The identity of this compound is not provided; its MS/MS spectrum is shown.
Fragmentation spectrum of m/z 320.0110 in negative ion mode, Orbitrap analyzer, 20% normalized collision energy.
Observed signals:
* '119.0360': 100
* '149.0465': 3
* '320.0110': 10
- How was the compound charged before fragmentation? [M-H]-
- Molecular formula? C13H9Cl2N5O
- Assigned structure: c1nnc2ccc(C(=O)NCc3ccc(Cl)cc3Cl)nn12
